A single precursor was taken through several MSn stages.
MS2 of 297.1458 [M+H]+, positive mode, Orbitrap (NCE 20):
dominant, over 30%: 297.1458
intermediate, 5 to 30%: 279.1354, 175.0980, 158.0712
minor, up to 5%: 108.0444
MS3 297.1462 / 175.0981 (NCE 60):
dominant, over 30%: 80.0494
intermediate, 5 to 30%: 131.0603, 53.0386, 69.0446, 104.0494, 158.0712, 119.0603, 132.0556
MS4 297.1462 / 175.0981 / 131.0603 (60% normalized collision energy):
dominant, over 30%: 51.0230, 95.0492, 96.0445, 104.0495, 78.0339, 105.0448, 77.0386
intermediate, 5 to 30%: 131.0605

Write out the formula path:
C15H17N6O+, minus C6H6N2O gives C9H11N4+, minus CH4N2 gives C8H7N2+
What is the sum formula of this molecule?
C15H16N6O
Tentative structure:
CCc1cc(C(=O)NCc2cccnc2-n2ccnc2)n[nH]1
